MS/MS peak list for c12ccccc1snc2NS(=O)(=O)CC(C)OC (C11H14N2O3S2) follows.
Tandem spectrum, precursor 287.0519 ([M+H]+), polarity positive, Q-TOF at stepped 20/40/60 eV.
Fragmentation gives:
**intense (above 30% of base peak)** 118.053,149.017 [C7H5N2S+],150.025 [C7H6N2S+],212.979 [C7H5N2O2S2+]
**moderate (5-30%)** 73.065 [C4H9O+],78.985 [CH3O2S+],105.045,109.011,122.006,134.006 [C7H4NS+],137.027 [C4H9O3S+],152.028,191.064,196.984 [C7H5N2OS2+],255.026 [C10H11N2O2S2+],287.052 [C11H15N2O3S2+]
Collision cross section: 157.7
